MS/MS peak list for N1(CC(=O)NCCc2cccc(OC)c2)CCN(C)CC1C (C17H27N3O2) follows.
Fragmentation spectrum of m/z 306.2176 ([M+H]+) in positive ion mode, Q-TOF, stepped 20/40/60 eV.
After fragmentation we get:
major [>30%]: 306.218 / 127.123 / 112.100
moderate [5-30%]: 84.081 / 70.065 / 97.076
minor [<5%]: 135.081 / 111.092
